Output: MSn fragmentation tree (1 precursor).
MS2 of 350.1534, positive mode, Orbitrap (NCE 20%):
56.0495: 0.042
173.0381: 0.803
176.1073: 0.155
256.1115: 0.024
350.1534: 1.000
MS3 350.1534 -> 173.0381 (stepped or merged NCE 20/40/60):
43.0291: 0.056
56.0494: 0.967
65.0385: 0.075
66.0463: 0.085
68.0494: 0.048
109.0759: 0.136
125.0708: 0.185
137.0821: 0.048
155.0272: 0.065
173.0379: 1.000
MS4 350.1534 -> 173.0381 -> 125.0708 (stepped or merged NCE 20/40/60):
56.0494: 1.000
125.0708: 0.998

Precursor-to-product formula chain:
C17H24N3O3S+ -(C11H15NO)-> C6H9N2O2S+ -(OS)-> C6H9N2O+
{"adduct": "[M+H]+", "formula": "C17H23N3O3S", "smiles": "Cc1nn(C)c(C)c1S(=O)(=O)N1CCC(c2ccc(O)cc2)CC1"}
